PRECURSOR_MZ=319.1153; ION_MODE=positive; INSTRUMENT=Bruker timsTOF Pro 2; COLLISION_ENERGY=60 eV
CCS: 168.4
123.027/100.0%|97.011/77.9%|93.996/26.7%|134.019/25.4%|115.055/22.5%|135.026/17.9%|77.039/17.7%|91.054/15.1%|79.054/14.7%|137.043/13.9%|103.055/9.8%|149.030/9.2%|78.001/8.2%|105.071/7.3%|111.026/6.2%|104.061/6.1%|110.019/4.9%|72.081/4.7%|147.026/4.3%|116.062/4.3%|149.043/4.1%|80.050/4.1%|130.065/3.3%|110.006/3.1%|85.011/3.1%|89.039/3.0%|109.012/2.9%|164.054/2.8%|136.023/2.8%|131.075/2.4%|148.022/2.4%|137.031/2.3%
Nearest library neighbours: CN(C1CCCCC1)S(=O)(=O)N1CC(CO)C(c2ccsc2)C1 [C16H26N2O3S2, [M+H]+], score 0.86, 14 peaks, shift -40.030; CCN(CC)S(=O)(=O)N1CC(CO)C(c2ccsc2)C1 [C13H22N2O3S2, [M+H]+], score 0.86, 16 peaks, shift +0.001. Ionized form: [M+H]+. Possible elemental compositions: C11H22ClF2N2O2P (+1.5 ppm), C13H22N2O3S2 (+2.6 ppm), C9H21F2N4O2PS (-3.4 ppm), C13H17ClF2N4O (+6.7 ppm), C13H16F6O2 (+8.1 ppm); 60 CHNOPSFCl formulas within 10 ppm. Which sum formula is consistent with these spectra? C13H22N2O3S2. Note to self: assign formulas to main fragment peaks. 123.027 C7H7S+; 97.011 C5H5S+; 93.996 CH4NO2S+. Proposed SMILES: CC(C)N(C)S(=O)(=O)N1CC(CO)C(c2ccsc2)C1.
